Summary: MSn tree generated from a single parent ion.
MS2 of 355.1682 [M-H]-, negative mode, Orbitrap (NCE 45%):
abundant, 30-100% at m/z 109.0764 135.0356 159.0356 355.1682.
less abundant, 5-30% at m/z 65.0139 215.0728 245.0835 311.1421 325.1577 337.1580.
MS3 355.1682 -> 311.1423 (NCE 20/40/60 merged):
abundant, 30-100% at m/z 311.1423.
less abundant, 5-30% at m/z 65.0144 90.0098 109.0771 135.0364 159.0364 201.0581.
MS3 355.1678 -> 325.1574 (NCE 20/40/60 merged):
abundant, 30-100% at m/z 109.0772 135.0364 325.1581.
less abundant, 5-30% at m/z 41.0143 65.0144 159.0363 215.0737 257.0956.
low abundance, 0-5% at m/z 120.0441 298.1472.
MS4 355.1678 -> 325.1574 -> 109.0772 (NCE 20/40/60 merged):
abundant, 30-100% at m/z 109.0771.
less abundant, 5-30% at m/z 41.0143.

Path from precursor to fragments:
C18H20FN6O- -(C2H4O)-> C16H16FN6-
C18H20FN6O- -(CH2O)-> C17H18FN6-
FORMULA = C18H21FN6O
SMILES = OCCNc1nc(NC2CCCC2)nc2c1cnn2-c1ccc(F)cc1
